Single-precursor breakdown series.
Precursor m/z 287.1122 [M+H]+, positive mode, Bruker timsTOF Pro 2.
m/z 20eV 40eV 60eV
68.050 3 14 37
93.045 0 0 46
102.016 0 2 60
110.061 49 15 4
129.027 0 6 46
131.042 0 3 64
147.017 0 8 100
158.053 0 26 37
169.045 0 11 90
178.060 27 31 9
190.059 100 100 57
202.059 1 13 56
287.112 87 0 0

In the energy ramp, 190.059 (C7H7F3N3+) starts as the base peak and 147.017 (C5H2F3N2+) ends as it.
formula	C12H13F3N4O
smiles	c1(C)onc(C)c1CN(C)c1nccc(C(F)(F)F)n1
name	N-[(3,5-dimethyl-1,2-oxazol-4-yl)methyl]-N-methyl-4-(trifluoromethyl)pyrimidin-2-amine
